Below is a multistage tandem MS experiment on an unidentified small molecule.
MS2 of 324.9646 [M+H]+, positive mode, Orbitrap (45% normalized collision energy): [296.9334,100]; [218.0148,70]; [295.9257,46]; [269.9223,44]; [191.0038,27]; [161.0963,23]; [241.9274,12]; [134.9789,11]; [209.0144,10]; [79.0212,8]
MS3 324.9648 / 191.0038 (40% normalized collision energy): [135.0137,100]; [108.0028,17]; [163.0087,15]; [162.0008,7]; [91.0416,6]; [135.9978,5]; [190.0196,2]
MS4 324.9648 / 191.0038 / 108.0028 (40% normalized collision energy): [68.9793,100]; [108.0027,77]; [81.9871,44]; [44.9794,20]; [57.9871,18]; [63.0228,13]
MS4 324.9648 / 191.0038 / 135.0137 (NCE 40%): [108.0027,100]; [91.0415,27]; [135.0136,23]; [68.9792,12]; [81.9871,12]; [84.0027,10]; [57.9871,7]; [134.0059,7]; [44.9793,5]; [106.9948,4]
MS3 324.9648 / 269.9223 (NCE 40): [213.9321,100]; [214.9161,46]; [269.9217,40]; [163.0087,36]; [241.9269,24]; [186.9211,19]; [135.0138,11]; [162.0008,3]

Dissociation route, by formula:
C12H10BrN2O2S+, minus C3H5N gives C9H5BrNO2S+
What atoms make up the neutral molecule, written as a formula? C12H9BrN2O2S. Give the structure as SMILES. CCOc1c(Br)ccc2c1sc1nc[nH]c(=O)c12. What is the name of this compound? 7-bromo-8-ethoxy[1]benzothieno[2,3-d]pyrimidin-4(3H)-one.
